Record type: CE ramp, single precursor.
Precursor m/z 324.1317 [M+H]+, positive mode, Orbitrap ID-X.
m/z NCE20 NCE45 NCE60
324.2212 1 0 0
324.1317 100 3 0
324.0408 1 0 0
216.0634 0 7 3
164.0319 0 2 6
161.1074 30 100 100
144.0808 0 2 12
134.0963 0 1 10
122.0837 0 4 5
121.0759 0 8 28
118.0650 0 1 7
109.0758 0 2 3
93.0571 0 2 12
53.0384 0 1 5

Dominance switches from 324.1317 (C16H17F3N3O+) to 161.1074 (C10H13N2+) across the collision energy range.
- Exercise: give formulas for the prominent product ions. 161.1074 C10H13N2+, 144.0808 C10H10N+, 134.0963 C9H12N+, 121.0759 C7H9N2+, 93.0571 C6H7N+
- So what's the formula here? C16H16F3N3O
- Connectivity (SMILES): Cc1cc(N2CCC(Oc3ccc(C(F)(F)F)cn3)C2)ccn1
